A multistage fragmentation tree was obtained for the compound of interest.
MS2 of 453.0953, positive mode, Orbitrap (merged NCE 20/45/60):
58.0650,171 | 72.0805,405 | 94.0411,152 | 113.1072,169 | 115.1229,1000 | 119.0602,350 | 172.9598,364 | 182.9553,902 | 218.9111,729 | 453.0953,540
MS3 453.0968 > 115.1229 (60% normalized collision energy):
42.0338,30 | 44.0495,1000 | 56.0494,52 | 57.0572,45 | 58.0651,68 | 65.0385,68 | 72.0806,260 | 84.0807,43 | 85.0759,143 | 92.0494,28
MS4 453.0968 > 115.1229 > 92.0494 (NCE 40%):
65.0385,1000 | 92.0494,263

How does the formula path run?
C19H26BrN4O2S+ -(C13H11BrN2O2S)-> C6H15N2+ -(H9N)-> C6H6N+
{"adduct": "[M+H]+", "formula": "C19H25BrN4O2S", "smiles": "CCN1CCN(C(CNS(=O)(=O)c2ccc(Br)cc2)c2cccnc2)CC1"}
